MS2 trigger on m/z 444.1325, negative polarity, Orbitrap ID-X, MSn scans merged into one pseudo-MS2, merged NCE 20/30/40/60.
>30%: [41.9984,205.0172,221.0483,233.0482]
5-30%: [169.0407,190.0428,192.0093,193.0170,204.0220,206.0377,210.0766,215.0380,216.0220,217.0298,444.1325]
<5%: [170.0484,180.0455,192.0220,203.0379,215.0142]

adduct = [M-H]-
formula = C22H24ClN3O5
groups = amide, lactam, methoxy, aniline nitrogen, benzene ring, piperidine, aryl chloride
smiles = COc1cc(C(=O)N2CCC3(CC2)NC(=O)c2ccc(Cl)cc2N3)cc(OC)c1OC
name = 7'-CHLORO-1-(3,4,5-TRIMETHOXYBENZOYL)-3',4'-DIHYDRO-1'H-SPIRO[PIPERIDINE-4,2'-QUINAZOLIN]-4'-ONE
